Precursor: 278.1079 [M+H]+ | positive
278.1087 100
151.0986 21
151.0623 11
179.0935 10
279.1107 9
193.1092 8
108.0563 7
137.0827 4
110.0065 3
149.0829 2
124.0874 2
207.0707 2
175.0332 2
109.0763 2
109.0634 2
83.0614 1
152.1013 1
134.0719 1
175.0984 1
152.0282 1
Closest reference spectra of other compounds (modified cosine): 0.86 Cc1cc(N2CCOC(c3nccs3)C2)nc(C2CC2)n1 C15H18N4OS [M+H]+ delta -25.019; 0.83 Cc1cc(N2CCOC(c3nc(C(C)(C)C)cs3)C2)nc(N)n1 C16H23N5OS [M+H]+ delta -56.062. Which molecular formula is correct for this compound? C12H15N5OS. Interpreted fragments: 193.1092 C9H13N4O+, 179.0935 C8H11N4O+, 151.0986 C7H11N4+, 151.0623 C6H7N4O+, 108.0563 C5H6N3+. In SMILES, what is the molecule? Cc1cc(N2CCOC(c3nccs3)C2)nc(N)n1. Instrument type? Bruker timsTOF Pro 2. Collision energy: stepped 20/40/60 eV. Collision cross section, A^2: 160.7.
